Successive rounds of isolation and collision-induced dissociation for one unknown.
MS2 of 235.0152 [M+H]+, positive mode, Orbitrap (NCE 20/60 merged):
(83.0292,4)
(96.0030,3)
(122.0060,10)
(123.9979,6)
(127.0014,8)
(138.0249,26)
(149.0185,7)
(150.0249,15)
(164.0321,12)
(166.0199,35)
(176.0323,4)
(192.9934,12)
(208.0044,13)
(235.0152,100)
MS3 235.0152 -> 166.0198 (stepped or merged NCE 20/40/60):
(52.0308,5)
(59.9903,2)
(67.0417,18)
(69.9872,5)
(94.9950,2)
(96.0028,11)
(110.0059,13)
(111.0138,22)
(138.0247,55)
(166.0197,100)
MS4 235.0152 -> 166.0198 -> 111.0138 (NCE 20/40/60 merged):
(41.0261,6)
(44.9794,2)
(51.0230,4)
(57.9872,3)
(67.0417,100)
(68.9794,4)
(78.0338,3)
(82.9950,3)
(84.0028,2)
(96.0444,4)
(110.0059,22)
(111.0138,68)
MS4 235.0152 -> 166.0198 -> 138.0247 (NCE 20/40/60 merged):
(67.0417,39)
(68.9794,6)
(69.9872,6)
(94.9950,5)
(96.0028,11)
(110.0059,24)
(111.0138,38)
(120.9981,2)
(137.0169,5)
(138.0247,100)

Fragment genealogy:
C8H6F3N2OS+ -(CF3)-> C7H6N2OS+ -(C2HNO)-> C5H5NS+
C8H6F3N2OS+ -(CF3)-> C7H6N2OS+ -(CO)-> C6H6N2S+
{"formula": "C8H5F3N2OS", "name": "riluzole", "smiles": "c1c(OC(F)(F)F)ccc2nc(N)sc12"}
